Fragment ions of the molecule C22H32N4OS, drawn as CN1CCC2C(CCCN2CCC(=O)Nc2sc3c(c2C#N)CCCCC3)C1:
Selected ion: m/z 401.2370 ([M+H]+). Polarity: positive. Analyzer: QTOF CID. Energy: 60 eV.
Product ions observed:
136.1127;208 [C9H14N+] 124.1127;392 [C8H14N+] 122.0973;457 [C8H12N+] 112.1128;298 [C7H14N+] 110.0972;1000 [C7H12N+] 96.0816;572 [C6H10N+] 94.0657;179 [C6H8N+] 84.0813;972 [C5H10N+]
